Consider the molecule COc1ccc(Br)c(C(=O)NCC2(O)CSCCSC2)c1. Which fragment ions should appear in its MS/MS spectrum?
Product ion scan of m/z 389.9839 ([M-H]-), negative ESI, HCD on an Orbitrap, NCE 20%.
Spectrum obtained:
41.9983 5 (CNO-)
58.9957 70 (C2H3S-)
78.9185 66 (Br-)
204.0152 9 (C7H10NO2S2-)
281.9769 19 (C11H9BrNO3-)
283.9926 59 (C11H11BrNO3-)
295.9924 8 (C12H11BrNO3-)
311.9695 14 (C12H11BrNO2S-)
329.9808 100 (C12H13BrNO3S-)
371.9741 28 (C14H15BrNO2S2-)
389.9844 95 (C14H17BrNO3S2-)
